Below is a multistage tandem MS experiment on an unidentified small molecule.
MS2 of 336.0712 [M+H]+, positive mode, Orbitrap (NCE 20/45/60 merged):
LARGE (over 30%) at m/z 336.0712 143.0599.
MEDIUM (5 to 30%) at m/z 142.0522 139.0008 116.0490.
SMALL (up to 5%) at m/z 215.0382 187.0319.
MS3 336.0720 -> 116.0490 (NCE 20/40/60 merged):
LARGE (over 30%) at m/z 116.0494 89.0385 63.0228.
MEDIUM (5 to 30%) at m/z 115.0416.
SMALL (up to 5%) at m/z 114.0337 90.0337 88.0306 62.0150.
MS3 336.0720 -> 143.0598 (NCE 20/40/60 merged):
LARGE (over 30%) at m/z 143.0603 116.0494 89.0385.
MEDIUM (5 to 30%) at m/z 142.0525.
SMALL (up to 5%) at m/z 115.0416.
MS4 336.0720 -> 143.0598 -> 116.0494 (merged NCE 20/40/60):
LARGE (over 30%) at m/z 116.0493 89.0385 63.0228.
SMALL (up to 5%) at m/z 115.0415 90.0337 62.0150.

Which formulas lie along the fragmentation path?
C17H11FN5S+ -(C9H5FN4S)-> C8H6N+
{"formula": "C17H10FN5S", "smiles": "c1(-c2nnc3sc(-c4cccc(F)c4)nn23)cc2ccccc2[nH]1", "name": "2-[6-(3-fluorophenyl)[1,2,4]triazolo[3,4-b][1,3,4]thiadiazol-3-yl]-1H-indole"}
